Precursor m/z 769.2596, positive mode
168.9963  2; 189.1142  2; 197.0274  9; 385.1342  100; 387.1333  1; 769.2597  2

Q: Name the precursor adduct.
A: [2M+H]+
Q: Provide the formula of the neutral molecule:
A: C19H20N4O3S
Q: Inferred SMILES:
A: CCS(=O)(=O)c1ccccc1C(=O)Nc1cccc(-c2nnc(C)n2C)c1
Q: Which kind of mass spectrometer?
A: Bruker timsTOF Pro 2
Q: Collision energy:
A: stepped 20/40/60 eV
Q: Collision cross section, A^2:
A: 259.1
